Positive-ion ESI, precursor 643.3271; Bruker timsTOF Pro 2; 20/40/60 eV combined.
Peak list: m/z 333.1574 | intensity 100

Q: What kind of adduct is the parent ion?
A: [2M+Na]+
Q: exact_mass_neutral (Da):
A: 310.1681
Q: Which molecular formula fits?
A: C19H22N2O2
Q: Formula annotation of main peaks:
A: 333.1574 C19H22N2NaO2+
